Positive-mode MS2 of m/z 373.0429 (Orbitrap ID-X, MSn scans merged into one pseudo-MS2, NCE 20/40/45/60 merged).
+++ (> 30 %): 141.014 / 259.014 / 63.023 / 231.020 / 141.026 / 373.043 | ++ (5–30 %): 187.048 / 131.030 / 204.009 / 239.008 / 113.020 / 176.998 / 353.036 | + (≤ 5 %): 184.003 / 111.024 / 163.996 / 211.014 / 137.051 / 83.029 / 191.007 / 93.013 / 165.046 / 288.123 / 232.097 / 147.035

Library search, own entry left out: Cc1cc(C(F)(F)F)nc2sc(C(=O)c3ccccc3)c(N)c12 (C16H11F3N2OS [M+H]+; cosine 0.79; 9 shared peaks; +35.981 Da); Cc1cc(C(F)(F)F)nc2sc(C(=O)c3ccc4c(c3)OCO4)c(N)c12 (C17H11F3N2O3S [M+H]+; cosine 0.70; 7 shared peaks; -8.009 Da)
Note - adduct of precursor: [M+H]+
Give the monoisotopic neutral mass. 372.0356
Which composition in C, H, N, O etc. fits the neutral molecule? C16H9F5N2OS
Peak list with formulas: 259.014 C10H6F3N2OS+, 239.008 C10H5F2N2OS+, 231.020 C9H6F3N2S+, 141.014 C7H3F2O+, 113.020 C6H3F2+
Double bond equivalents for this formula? 11
Any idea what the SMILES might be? c1c(F)ccc(C(=O)c2sc3nc(C(F)(F)F)cc(C)c3c2N)c1F
